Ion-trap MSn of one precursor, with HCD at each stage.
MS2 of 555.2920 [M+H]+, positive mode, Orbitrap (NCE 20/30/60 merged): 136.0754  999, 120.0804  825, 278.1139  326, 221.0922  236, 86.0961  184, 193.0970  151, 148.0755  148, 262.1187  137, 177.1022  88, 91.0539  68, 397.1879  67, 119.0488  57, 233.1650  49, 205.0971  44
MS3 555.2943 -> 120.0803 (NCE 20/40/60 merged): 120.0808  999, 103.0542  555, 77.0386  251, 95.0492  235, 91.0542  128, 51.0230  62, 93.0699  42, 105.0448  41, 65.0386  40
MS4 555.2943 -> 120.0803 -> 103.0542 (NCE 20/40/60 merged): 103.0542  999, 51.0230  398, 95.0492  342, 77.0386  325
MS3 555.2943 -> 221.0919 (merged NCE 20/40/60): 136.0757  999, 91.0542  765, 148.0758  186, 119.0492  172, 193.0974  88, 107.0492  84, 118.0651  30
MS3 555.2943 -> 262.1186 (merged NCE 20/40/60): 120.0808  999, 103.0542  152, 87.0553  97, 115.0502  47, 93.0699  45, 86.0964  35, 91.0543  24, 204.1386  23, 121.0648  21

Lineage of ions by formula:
C28H39N6O6+ -(C20H29N5O6)-> C8H10N+ -(H3N)-> C8H7+
C28H39N6O6+ -(C17H26N4O3)-> C11H13N2O3+
C28H39N6O6+ -(C15H23N3O3)-> C13H16N3O3+
Predicted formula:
C28H38N6O6
Compound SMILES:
c1ccc(CC(NC(=O)CNC(=O)CNC(=O)C(N)Cc2ccc(O)cc2)C(=O)NC(CC(C)C)C(N)=O)cc1
Library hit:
Leu-Enkephalin amide
